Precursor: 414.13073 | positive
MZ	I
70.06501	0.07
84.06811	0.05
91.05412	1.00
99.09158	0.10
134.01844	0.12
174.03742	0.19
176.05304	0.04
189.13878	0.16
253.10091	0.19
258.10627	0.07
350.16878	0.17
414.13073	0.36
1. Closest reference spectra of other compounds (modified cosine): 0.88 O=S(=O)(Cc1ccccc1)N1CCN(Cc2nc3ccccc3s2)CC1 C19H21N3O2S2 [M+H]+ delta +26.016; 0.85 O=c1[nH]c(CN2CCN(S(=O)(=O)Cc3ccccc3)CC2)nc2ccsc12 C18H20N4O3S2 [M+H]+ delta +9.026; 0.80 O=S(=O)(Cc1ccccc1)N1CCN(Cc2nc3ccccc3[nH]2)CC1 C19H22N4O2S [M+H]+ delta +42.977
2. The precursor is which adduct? [M+H]+
3. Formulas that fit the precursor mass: C21H23N3O2S2 (+0.7 ppm), C12H20F5N3O7 (+3.2 ppm), C18H16FN7O4 (-3.2 ppm), C19H20N5O4P (-4.4 ppm), C21H17F6NO (+4.9 ppm); 90 CHNOPSFCl formulas within 5 ppm
4. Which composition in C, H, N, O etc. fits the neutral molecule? C21H23N3O2S2
5. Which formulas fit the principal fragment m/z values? 258.10627 C14H16N3S+, 174.03742 C10H8NS+, 99.09158 C5H11N2+, 91.05412 C7H7+, 70.06501 C4H8N+
6. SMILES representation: O=S(=O)(Cc1ccccc1)N1CCN(Cc2nc(-c3ccccc3)cs2)CC1
7. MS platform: Orbitrap ID-X
8. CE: NCE 20/30/60 merged
